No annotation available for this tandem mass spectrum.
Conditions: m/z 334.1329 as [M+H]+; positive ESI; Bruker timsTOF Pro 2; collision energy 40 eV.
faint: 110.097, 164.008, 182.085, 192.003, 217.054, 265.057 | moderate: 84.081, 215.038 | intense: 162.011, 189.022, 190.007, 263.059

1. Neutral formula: C17H20ClN3O2
2. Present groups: amide, alcohol, tertiary amine, benzene ring, pyridine, pyrrolidine, aryl chloride
3. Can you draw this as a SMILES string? O=C(NC(CO)CN1CCCC1)c1ccnc2cc(Cl)ccc12
4. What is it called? 7-chloro-N-[1-hydroxy-3-(pyrrolidin-1-yl)propan-2-yl]quinoline-4-carboxamide
